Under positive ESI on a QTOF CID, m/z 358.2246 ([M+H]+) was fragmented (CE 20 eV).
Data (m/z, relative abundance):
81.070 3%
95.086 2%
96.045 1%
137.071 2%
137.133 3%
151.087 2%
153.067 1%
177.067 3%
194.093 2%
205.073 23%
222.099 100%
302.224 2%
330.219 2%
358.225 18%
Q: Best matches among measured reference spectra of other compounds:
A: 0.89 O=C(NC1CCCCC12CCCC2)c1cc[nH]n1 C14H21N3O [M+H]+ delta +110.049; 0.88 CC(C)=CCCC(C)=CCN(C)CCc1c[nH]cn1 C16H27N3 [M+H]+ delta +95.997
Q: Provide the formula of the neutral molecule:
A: C19H27N5O2
Q: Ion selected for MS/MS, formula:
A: C19H28N5O2+
Q: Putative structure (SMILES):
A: Cc1cc(Cn2nnc(C(=O)NC3CCC4CCCCC4C3)c2C)on1
Q: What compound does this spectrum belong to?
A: N-(decahydronaphthalen-2-yl)-5-methyl-1-[(3-methyl-1,2-oxazol-5-yl)methyl]-1H-1,2,3-triazole-4-carboxamide
